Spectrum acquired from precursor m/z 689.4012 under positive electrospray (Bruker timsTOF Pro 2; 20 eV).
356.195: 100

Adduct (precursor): [2M+Na]+. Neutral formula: C18H27N3O3. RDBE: 7.
